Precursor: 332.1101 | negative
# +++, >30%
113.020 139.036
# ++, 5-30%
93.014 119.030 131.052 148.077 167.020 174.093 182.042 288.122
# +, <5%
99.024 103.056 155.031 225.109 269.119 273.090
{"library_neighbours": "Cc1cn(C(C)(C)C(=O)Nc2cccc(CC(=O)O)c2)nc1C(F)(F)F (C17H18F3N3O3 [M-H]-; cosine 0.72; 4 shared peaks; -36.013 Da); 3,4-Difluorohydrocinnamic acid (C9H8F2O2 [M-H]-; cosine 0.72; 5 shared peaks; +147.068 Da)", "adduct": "[M-H]-", "candidate_formulas": "C18H17F2NO3 (-0.8 ppm), C10H21F2N3O5S (+1.1 ppm), C13H20FN3O4S (+4.6 ppm), C14H13F2N7O (+7.2 ppm); 63 CHNOPSFCl formulas within 10 ppm", "formula": "C18H17F2NO3", "smiles": "CC(NC(=O)CCc1ccc(C(=O)O)cc1)c1ccc(F)c(F)c1", "instrument": "Bruker timsTOF Pro 2", "collision_energy": "40 eV", "ccs": "188.4"}
